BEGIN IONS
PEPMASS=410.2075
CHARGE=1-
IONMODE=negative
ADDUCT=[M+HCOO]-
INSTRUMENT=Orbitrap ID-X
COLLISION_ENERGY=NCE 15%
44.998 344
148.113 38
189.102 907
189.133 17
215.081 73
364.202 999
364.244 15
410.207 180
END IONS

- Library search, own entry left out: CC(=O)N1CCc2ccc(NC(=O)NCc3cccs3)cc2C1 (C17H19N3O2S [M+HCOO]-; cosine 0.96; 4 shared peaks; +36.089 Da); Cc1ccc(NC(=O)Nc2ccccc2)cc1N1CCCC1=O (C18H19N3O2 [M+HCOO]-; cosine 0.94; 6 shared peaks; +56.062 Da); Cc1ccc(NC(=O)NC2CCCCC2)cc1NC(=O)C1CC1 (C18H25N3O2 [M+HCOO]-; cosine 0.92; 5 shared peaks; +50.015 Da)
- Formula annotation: C22H27N3O2
- Neutral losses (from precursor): CH2O2 (formic acid from the adduct) to 364.202
- Annotation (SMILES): CC(C)(C)c1ccc(NC(=O)NCC2CC(=O)N(c3ccccc3)C2)cc1
